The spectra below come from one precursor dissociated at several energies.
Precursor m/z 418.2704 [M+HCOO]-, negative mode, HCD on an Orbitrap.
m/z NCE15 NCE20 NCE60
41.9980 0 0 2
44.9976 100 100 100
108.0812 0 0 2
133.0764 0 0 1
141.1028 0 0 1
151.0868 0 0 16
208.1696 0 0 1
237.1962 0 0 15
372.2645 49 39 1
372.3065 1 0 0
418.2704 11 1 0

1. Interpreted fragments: 372.2645 C22H34N3O2-, 237.1962 C14H25N2O-, 151.0868 C8H11N2O-
2. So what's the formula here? C22H35N3O2
3. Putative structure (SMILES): Cc1[nH]c(C(=O)N2CCC(CC(=O)NC3CCCCCC3)CC2)c(C)c1C
